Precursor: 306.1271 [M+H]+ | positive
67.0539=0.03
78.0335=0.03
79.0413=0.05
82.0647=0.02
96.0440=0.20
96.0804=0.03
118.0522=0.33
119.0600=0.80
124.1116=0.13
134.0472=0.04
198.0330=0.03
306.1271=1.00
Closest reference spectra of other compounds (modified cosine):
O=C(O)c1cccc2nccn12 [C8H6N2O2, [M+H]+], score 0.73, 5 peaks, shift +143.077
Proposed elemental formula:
C15H19N3O2S
What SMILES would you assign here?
O=S(=O)(c1cnc2ccccn12)N1CCCC(C2CC2)C1
Instrument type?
Orbitrap ID-X
CE:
stepped or merged NCE 20/45/60
